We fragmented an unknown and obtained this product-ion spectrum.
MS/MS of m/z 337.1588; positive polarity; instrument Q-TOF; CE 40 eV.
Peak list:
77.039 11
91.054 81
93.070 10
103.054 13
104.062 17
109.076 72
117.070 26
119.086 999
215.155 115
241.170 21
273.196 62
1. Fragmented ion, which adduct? [M+H]+
2. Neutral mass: 336.1508
3. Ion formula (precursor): C17H25N2O3S+
4. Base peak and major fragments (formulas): 119.086 C9H11+; 109.076 C6H9N2+; 91.054 C7H7+
5. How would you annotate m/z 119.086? C9H11+
6. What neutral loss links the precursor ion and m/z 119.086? C8H14N2O3S
7. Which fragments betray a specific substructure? 91.054 = benzyl/tropylium
8. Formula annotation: C17H24N2O3S
9. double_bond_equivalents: 7
10. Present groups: methoxy; benzene ring; imidazole
11. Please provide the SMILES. COCCn1c(S(=O)(=O)Cc2cc(C)cc(C)c2)nc(C)c1C
